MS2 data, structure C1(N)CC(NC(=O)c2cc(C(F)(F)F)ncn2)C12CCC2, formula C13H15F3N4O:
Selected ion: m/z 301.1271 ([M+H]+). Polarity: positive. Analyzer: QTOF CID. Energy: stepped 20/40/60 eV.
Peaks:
77.0401(20)
91.0551(21)
93.0709(26)
127.0111(13)
136.0764(3) (C8H10NO+)
147.0172(27) (C5H2F3N2+)
175.0120(4) (C6H2F3N2O+)
192.0383(8) (C6H5F3N3O+)
204.0390(6) (C7H5F3N3O+)
256.1057(3) (C12H13F3N3+)
266.0904(21) (C13H11F3N3+)
267.0748(4) (C13H10F3N2O+)
284.1018(11) (C13H13F3N3O+)
301.1275(100) (C13H16F3N4O+)
